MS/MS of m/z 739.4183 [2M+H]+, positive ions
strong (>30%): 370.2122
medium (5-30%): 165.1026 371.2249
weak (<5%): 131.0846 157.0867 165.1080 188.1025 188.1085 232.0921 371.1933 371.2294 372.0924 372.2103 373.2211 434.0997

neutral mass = 369.2052
formula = C21H27N3O3
precursor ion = C42H55N6O6+
fragments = 370.2122 C21H28N3O3+; 188.1085 C12H14NO+; 165.1026 C9H13N2O+
rdbe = 10
smiles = CCn1cc(C(=O)N2CCC(C(=O)O)(c3ccccc3)CC2)c(C(C)C)n1
instrument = Bruker timsTOF Pro 2
collision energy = 40 eV
ccs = 272.2
